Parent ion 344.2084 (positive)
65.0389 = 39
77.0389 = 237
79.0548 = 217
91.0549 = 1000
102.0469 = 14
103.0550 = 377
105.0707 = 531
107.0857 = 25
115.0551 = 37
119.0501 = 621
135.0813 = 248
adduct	[M+H]+
candidate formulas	C18H25N5O2 (+0.9 ppm), C18H33NOS2 (+2.2 ppm), C15H26FN5O3 (-2.5 ppm), C10H29N7O4S (+2.8 ppm), C18H30FNO2S (+8.7 ppm); 28 CHNOPSFCl formulas within 10 ppm
formula	C18H25N5O2
fragments	135.0813 C9H11O+; 119.0501 C8H7O+; 105.0707 C8H9+; 103.0550 C8H7+; 91.0549 C7H7+
smiles	COCc1ccc(Cn2nnnc2N2CCOC3(CCCC3)C2)cc1
name	9-(1-{[4-(methoxymethyl)phenyl]methyl}-1H-1,2,3,4-tetrazol-5-yl)-6-oxa-9-azaspiro[4.5]decane
instrument	Bruker timsTOF Pro 2
collision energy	60 eV
ccs	180.2
